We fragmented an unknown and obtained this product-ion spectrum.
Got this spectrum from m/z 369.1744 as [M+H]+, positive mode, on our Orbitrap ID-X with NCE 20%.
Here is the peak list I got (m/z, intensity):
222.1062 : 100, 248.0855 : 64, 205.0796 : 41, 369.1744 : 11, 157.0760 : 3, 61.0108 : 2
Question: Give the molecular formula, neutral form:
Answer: C20H24N4OS
Question: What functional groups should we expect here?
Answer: urea, thioether, benzene ring, imidazole
Question: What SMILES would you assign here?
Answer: CSCCC(NC(=O)NCCc1ccccc1)c1nc2ccccc2[nH]1
